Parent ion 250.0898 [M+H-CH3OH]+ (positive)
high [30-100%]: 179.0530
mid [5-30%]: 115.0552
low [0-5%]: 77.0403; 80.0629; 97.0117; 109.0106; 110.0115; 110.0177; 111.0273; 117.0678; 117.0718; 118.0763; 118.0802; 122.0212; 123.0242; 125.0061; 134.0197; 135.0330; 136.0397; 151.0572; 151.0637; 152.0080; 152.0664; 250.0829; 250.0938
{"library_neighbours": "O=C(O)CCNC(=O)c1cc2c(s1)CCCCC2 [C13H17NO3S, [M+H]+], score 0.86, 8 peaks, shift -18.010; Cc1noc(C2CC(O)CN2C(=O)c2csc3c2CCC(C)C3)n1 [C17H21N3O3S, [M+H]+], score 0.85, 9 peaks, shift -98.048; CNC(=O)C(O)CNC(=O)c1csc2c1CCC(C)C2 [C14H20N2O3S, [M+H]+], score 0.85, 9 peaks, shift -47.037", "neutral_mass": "281.1086", "formula": "C14H19NO3S", "groups": "ester; amide; methoxy; thiophene", "smiles": "COC(=O)CCNC(=O)c1csc2c1CCC(C)C2", "instrument": "Bruker timsTOF Pro 2", "collision_energy": "20/40/60 eV combined", "ccs": "155.8"}
